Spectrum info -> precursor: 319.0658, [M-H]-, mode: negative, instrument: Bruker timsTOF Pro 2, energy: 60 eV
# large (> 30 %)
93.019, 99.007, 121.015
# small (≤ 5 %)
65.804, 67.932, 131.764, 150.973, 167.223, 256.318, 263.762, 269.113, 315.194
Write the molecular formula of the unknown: C11H11F3N4O4
Predicted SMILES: NC(=O)C(NC(=O)c1ccc(OCC(F)(F)F)nc1)C(N)=O
